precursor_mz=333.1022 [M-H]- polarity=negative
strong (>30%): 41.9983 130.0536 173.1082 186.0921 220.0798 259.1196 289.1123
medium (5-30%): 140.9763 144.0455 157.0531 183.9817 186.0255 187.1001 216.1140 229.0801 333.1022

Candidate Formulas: C15H18N4O3S (-1.5 ppm), C15H15F5N2O (-2.9 ppm), C9H24Cl2N6OS (-4.4 ppm); 37 CHNOPSFCl formulas within 5 ppm
Formula: C15H18N4O3S
Fragments: 289.1123 C14H17N4OS-, 220.0798 C12H14NOS-, 144.0455 C9H6NO-, 140.9763 C4HN2O2S-, 41.9983 CNO-
Smiles: CCCCc1ccc(NC(=O)CSc2n[nH]c(=O)[nH]c2=O)cc1
Name: N-(4-butylphenyl)-2-[(3,5-dioxo-2,3,4,5-tetrahydro-1,2,4-triazin-6-yl)sulfanyl]acetamide
Instrument: Orbitrap ID-X, MSn scans merged into one pseudo-MS2
Collision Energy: NCE 20/30/40/60 merged
